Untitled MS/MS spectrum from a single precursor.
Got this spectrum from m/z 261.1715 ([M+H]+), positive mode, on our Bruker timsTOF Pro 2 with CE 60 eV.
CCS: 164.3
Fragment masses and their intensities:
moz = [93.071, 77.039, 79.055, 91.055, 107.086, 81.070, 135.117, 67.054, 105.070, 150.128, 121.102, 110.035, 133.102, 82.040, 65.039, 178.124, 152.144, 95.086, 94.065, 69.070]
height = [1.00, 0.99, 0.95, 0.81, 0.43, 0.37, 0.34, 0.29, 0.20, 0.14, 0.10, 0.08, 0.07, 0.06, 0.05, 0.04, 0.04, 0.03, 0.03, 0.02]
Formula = C14H20N4O
Name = N-(1H-pyrazol-4-yl)-4-azatricyclo[4.3.1.1,3,8]undecane-4-carboxamide
Smiles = O=C(Nc1cn[nH]c1)N1CC2CC3CC(C2)CC1C3
